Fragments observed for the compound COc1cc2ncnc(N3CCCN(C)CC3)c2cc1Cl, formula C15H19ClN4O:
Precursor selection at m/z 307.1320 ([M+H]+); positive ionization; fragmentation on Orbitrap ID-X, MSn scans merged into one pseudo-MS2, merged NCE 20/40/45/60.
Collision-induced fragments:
peak_mz;Height
72.0805;16
90.0338;12
145.0396;23
149.9979;18
152.0136;46
158.0713;12
166.0293;14
180.0086;26
186.0662;12
187.0740;14
193.0164;39
195.0319;94
207.0559;19
209.0477;33
221.0353;14
222.0432;89
235.0509;12
236.0586;77
250.0742;100
307.1325;61
